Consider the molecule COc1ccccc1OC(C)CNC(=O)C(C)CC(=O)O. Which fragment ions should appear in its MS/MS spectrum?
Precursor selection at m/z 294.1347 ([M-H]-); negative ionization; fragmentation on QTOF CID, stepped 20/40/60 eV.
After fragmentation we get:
108.0221/100
123.0457/59
152.0718/4
170.0825/29
276.1244/6
294.1347/11
Collision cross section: 173.9
